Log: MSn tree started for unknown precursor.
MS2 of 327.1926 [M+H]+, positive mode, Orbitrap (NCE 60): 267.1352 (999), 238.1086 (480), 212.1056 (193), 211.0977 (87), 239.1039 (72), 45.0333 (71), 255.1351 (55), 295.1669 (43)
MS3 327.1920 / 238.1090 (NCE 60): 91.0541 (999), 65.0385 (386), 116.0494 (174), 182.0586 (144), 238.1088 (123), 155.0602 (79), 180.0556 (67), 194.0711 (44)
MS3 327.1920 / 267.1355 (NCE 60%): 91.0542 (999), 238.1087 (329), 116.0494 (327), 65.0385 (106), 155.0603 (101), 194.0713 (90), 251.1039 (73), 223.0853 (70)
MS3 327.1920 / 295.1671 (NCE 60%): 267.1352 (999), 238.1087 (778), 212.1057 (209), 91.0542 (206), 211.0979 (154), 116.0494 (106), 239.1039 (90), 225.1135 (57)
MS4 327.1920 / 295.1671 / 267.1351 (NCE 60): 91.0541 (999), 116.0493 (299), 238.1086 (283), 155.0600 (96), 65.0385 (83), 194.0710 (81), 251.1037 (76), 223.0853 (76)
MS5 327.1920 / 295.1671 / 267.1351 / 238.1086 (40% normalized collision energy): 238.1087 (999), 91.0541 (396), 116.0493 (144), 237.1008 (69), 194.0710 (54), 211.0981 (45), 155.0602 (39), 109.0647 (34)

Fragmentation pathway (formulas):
C17H23N6O+, minus C4H11NO gives C13H12N5+
C17H23N6O+, minus C3H8O gives C14H15N6+
C17H23N6O+, minus CH4O gives C16H19N6+, minus C2H4 gives C14H15N6+, minus CH3N gives C13H12N5+
1. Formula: C17H22N6O
2. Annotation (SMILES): c1(NCCCOC)nc(Nc2ccccc2C)c2cnn(C)c2n1
